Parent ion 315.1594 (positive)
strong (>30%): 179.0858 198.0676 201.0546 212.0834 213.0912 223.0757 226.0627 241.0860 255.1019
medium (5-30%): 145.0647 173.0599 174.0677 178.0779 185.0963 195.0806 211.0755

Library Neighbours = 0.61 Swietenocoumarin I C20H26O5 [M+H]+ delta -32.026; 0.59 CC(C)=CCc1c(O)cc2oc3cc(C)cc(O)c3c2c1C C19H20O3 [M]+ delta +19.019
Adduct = [M+H]+
Candidate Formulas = C19H22O4 (+1.0 ppm), C12H22N6O2S (-1.2 ppm), C16H23FO5 (-2.6 ppm); 17 CHNOPSFCl formulas within 5 ppm
Formula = C19H22O4
Precursor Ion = C19H23O4+
Name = Rutamarin alcohol
Smiles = C=CC(C)(C)c1cc2cc3c(cc2oc1=O)OC(C(C)(C)O)C3
Instrument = Orbitrap ID-X
Collision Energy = NCE 60%
